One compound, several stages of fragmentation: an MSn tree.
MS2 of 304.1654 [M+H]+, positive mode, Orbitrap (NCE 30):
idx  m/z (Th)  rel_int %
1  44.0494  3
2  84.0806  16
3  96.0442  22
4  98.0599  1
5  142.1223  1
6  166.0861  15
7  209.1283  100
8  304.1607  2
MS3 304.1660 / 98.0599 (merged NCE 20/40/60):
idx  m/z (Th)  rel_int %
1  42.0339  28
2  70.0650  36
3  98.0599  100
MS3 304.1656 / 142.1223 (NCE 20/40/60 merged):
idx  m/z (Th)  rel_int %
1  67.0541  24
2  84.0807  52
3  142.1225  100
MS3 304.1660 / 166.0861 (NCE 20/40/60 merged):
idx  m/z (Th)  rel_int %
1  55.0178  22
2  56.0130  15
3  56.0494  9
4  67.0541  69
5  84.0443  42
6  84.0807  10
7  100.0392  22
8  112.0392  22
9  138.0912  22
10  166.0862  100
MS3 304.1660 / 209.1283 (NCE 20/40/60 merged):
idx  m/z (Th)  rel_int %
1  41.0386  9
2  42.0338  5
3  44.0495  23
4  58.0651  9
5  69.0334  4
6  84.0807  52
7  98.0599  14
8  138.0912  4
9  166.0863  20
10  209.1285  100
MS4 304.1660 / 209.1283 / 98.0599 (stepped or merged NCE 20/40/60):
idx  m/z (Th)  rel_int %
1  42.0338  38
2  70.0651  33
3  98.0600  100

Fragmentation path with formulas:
C16H22N3O3+, minus C11H14N2O2 gives C5H8NO+
C16H22N3O3+, minus C8H6N2O2 gives C8H16NO+
C16H22N3O3+, minus C7H10N2O gives C9H12NO2+
C16H22N3O3+, minus C5H5NO gives C11H17N2O2+, minus C6H9NO gives C5H8NO+
What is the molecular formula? C16H21N3O3. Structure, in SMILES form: CN1CC(C(=O)N2CCC(Oc3ccccn3)CC2)CC1=O.
